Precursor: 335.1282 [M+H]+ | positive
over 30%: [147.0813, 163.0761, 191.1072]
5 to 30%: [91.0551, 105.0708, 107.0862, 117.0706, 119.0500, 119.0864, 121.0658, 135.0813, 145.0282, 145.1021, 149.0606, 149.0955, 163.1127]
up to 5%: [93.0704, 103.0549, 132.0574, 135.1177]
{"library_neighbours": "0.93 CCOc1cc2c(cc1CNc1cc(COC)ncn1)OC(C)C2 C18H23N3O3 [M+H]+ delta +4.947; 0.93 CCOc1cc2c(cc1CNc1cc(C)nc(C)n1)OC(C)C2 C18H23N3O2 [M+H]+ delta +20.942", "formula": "C16H19ClN4O2", "fragments": "191.1072 C12H15O2+, 163.0761 C10H11O2+, 147.0813 C10H11O+, 145.0282 C9H5O2+, 91.0551 C7H7+", "smiles": "CCOc1cc2c(cc1CNc1ncnc(N)c1Cl)OC(C)C2", "name": "5-chloro-N4-[(5-ethoxy-2-methyl-2,3-dihydro-1-benzofuran-6-yl)methyl]pyrimidine-4,6-diamine", "instrument": "Bruker timsTOF Pro 2", "collision_energy": "40 eV", "ccs": "184.3"}
